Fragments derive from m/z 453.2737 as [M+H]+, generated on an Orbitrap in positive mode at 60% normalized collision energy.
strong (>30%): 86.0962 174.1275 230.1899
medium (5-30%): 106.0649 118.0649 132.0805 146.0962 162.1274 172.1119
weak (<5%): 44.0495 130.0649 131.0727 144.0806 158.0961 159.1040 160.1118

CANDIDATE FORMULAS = C22H37ClN6O2 (-0.5 ppm), C15H36F4N8OS (-1.0 ppm), C27H36N2O4 (-2.4 ppm), C21H41ClN2O6 (+2.5 ppm); 45 CHNOPSFCl formulas within 5 ppm
FORMULA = C27H36N2O4
FRAGMENTS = 230.1899 C16H24N+, 174.1275 C12H16N+, 172.1119 C12H14N+, 162.1274 C11H16N+, 146.0962 C10H12N+, 118.0649 C8H8N+, 106.0649 C7H8N+, 86.0962 C5H12N+
CLASS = Piperidines / Phenylpiperidines
SMILES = CCOc1cc(CC(=O)NC(CC(C)C)c2ccccc2N2CCCCC2)ccc1C(=O)O
NAME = Repaglinide
REPORTED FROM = Salvia regla
